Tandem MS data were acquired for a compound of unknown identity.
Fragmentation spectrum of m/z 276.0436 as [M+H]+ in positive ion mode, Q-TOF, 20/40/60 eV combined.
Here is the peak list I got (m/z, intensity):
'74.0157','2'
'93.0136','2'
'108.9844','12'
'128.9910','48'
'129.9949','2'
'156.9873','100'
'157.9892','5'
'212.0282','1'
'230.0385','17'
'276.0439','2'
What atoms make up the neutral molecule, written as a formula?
C11H11ClFNO4
Which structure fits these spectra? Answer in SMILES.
CC(O)(CNC(=O)c1ccc(F)c(Cl)c1)C(=O)O
